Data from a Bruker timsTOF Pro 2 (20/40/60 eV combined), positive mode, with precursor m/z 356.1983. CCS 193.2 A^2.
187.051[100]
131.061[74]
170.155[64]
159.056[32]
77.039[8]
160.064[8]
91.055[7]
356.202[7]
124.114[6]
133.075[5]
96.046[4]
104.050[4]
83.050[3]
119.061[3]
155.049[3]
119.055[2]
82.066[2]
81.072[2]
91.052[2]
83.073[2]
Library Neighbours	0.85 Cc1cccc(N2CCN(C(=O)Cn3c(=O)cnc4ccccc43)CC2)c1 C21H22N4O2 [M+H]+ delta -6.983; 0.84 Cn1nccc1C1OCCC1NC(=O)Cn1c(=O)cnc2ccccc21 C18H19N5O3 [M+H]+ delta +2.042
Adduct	[M+H]+
Candidate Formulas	C14H27F2N3O5 (-2.4 ppm), C20H25N3O3 (+4.0 ppm), C15H31F2N3S2 (-4.9 ppm); 41 CHNOPSFCl formulas within 10 ppm
Formula	C20H25N3O3
Smiles	N(C)(C(=O)Cn1c(=O)cnc2ccccc21)C1CC(OCC)C12CCC2
